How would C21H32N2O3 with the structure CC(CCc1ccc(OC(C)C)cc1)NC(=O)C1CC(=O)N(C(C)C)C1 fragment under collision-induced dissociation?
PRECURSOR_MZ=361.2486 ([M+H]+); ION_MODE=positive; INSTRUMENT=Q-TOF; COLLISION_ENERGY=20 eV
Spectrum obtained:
strong (>30%): 319.2022 [C18H27N2O3+] 361.2491 [C21H33N2O3+]
medium (5-30%): 72.0809 [C4H10N+] 248.1279 [C14H18NO3+] 277.1551 [C15H21N2O3+] 290.1750 [C17H24NO3+]
weak (<5%): 107.0492 [C7H7O+] 149.0965 [C10H13O+]
CCS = 184.5
